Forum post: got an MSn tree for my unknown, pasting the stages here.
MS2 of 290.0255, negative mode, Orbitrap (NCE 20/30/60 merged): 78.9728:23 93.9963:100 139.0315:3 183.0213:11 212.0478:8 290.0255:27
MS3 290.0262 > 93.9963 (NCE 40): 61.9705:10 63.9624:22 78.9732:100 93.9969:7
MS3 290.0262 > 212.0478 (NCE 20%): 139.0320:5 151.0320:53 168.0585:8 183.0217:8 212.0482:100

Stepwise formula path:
C11H13ClNO4S- -(C10H9ClO2)-> CH4NO2S-
C11H13ClNO4S- -(CH2O2S)-> C10H11ClNO2-
1. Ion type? [M-H]-
2. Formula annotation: C11H14ClNO4S
3. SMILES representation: CS(=O)(=O)NCC(Cc1ccc(Cl)cc1)C(=O)O
